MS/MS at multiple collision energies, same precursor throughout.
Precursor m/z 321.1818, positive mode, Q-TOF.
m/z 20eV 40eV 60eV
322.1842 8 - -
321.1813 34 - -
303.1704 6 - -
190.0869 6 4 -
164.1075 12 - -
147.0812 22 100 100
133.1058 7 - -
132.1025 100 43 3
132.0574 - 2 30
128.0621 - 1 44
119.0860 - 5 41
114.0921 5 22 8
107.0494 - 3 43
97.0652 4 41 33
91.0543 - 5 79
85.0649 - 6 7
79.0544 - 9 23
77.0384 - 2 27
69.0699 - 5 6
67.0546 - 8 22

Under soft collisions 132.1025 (C6H14NO2+) leads; under hard collisions 147.0812 (C10H11O+) leads.
ADDUCT	[M+H]+
FRAGMENTS	164.1075 C10H14NO+, 147.0812 C10H11O+, 132.1025 C6H14NO2+, 132.0574 C9H8O+, 128.0621 C10H8+, 119.0860 C9H11+, 114.0921 C6H12NO+, 107.0494 C7H7O+
FORMULA	C17H24N2O4
SMILES	O=C(NCCc1ccc2c(c1)CCO2)NCC1(CO)CCOC1
